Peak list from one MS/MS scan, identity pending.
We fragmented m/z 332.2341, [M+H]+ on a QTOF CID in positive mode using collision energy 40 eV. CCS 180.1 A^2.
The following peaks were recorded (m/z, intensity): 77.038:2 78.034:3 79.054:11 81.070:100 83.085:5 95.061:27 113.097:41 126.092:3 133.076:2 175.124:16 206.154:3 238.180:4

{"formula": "C19H29N3O2", "groups": "amide, methoxy, aniline nitrogen, pyridine", "smiles": "COCC1(C(=O)NC2CCC(Nc3ccccn3)CC2)CCCC1", "name": "1-(methoxymethyl)-N-[(1r,4r)-4-[(pyridin-2-yl)amino]cyclohexyl]cyclopentane-1-carboxamide"}
